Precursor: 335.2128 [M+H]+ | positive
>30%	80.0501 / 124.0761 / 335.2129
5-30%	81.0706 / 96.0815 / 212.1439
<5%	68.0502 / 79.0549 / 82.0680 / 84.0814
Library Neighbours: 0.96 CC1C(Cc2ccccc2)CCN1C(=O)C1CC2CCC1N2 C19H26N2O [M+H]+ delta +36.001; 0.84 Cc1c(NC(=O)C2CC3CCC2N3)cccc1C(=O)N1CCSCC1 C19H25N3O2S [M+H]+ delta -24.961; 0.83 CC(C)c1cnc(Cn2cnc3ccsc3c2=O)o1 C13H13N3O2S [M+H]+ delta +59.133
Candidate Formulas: C12H27FN8S (-2.4 ppm), C21H31ClO (-2.5 ppm), C22H26N2O (+3.0 ppm); 18 CHNOPSFCl formulas within 10 ppm
Formula: C22H26N2O
Precursor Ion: C22H27N2O+
Fragments: 212.1439 C15H18N+, 124.0761 C7H10NO+, 80.0501 C5H6N+
Smiles: O=C(C1CC2CCC1N2)N1CCC(c2cccc3ccccc23)CC1
Instrument: Bruker timsTOF Pro 2
Collision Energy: 20/40/60 eV combined
Ccs: 193.1
